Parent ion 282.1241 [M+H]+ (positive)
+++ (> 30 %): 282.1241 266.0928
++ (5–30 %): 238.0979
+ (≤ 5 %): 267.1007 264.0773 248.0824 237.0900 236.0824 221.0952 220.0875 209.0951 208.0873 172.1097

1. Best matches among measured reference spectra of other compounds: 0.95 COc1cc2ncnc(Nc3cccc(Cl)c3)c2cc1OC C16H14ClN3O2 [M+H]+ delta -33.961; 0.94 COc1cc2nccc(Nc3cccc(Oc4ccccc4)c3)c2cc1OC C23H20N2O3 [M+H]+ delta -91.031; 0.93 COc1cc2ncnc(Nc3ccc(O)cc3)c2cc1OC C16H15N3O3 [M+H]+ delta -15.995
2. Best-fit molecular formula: C16H15N3O2
3. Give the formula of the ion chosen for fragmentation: C16H16N3O2+
4. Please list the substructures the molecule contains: methoxy; aniline nitrogen; benzene ring; pyrimidine
5. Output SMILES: COc1cc2ncnc(Nc3ccccc3)c2cc1OC
6. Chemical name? 6,7-dimethoxy-N-phenylquinazolin-4-amine
7. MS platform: Orbitrap ID-X
8. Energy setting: stepped or merged NCE 20/45/60
